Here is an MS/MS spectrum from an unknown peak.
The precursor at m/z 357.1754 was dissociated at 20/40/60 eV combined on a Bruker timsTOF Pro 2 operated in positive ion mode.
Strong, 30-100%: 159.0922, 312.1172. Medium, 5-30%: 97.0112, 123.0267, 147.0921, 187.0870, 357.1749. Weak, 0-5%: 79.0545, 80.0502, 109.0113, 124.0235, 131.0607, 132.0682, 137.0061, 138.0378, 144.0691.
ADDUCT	[M+H]+
FORMULA	C19H24N4OS
GROUPS	amide; tertiary amine; benzene ring; thiophene; imidazole
SMILES	CCc1nc2ccccc2n1CC(=O)NCC(c1cccs1)N(C)C
